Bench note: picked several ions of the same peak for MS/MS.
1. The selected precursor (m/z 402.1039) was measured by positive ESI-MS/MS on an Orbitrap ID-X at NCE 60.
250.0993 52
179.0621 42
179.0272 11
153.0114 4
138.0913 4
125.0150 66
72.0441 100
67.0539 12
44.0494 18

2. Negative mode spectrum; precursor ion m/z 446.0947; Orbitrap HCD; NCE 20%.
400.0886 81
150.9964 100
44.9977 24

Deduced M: 401.0966 from 402.1039 as [M+H]+; 401.0965 from 446.0947 as [M+HCOO]-.
Proposed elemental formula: C20H20ClN3O2S
Fragment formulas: from the [M+H]+ precursor, 250.0993 C14H17ClNO+, 179.0621 C11H12Cl+, 125.0150 C7H6Cl+, 72.0441 C3H6NO+, 44.0494 C2H6N+
Can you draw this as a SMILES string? c1cc2ncn(CCNC(=O)C3(c4ccc(Cl)cc4)CCCC3)c(=O)c2s1
